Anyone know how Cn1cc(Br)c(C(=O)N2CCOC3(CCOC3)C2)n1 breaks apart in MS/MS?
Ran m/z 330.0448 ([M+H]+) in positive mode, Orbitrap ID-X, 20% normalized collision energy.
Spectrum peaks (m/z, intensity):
strong (>30%): 83.0489 [C5H7O+]
medium (5-30%): 204.9606 229.9924 [C7H9BrN3O+] 260.0028 [C8H11BrN3O2+] 330.0445 [C12H17BrN3O3+]
weak (<5%): 55.0541 [C4H7+] 186.9501 [C5H4BrN2O+] 230.9763 [C7H8BrN2O2+] 248.0027 [C7H11BrN3O2+]
